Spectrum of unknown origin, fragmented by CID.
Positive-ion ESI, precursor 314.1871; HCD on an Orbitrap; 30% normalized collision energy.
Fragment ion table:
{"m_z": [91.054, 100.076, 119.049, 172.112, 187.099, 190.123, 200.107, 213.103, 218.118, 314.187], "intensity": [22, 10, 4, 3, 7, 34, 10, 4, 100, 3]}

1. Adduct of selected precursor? [M+H]+
2. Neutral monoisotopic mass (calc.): 313.1790
3. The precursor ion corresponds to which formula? C18H24N3O2+
4. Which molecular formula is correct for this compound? C18H23N3O2
5. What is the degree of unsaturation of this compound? 9
6. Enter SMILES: Cc1cc(C)n(Cc2ccc(C(=O)N3CCC(CO)C3)cc2)n1
7. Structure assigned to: (1-{4-[(3,5-dimethyl-1H-pyrazol-1-yl)methyl]benzoyl}pyrrolidin-3-yl)methanol
